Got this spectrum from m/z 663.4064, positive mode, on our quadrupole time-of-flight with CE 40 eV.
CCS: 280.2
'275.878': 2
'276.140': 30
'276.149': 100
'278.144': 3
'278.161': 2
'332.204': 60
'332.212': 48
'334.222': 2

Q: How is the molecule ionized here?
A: [2M+H]+
Q: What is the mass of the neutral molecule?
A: 331.2008
Q: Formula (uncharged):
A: C17H25N5O2
Q: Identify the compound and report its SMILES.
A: c12ncnn1c(N1CCCCC1C(=O)OC(C)(C)C)cc(CC)n2
